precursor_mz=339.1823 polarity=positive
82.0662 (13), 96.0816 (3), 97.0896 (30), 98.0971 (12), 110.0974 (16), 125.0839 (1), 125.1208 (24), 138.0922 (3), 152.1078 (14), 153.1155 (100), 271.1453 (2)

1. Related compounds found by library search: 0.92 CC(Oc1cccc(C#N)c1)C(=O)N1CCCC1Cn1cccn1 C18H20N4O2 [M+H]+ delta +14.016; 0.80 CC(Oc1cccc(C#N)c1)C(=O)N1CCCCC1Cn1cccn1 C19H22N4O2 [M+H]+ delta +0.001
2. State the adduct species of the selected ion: [M+H]+
3. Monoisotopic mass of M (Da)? 338.1743
4. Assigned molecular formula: C19H22N4O2
5. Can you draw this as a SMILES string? C(#N)c1ccc(OC(C)C(=O)N2CCCCC2Cn2cccn2)cc1
6. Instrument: Bruker timsTOF Pro 2
7. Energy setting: 40 eV
8. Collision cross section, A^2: 181.6
